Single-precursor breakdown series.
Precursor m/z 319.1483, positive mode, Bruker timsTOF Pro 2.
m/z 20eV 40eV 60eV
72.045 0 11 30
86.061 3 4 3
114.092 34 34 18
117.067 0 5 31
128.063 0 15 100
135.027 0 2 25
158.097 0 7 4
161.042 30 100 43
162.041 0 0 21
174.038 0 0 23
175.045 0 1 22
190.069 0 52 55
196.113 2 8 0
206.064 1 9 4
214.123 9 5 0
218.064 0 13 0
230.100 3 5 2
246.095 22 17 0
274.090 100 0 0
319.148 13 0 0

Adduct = [M+H]+
Fragments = 274.090 C15H16NO2S+, 246.095 C14H16NOS+, 218.064 C12H12NOS+, 190.069 C11H12NS+, 175.045 C10H9NS+, 174.038 C10H8NS+, 114.092 C6H12NO+, 72.045 C3H6NO+
Formula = C17H22N2O2S
Smiles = CCc1sc(=O)n(CCCC(=O)N(C)C)c1-c1ccccc1
